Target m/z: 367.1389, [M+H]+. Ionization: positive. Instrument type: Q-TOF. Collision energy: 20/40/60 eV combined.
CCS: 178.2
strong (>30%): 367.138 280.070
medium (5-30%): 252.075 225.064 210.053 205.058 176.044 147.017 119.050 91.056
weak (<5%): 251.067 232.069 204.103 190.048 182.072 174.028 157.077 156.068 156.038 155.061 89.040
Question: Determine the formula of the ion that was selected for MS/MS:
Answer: C17H18F3N4O2+
Question: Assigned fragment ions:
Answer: 280.070 C13H9F3N3O+, 252.075 C12H9F3N3+, 176.044 C6H5F3N3+
Question: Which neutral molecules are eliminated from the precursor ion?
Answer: C4H9NO (morpholine) to 280.070
Question: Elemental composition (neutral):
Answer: C17H17F3N4O2
Question: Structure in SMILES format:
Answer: O=C(c1cccc(CNc2nccc(C(F)(F)F)n2)c1)N1CCOCC1
